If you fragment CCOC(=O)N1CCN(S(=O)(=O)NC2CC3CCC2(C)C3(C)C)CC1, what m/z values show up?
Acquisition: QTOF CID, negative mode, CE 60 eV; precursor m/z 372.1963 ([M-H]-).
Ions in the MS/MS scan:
**s >30%** 63.9621
**m 5-30%** 300.1765	300.1715	111.0572
**w <5%** 229.0357	81.0440
